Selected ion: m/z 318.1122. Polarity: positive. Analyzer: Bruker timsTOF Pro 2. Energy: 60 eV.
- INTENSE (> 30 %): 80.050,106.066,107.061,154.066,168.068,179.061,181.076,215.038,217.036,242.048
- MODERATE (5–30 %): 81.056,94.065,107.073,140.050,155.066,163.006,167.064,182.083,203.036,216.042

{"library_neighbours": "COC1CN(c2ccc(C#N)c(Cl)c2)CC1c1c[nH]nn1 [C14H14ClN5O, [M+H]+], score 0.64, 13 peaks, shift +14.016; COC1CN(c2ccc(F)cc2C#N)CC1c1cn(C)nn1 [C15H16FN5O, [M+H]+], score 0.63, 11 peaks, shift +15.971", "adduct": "[M+H]+", "formula": "C15H16ClN5O", "fragments": "215.038 C12H8ClN2+; 107.061 C6H7N2+; 80.050 C5H6N+", "smiles": "c1ccc(Cl)c(C#N)c1N1CC(OC)C(c2cn(C)nn2)C1"}
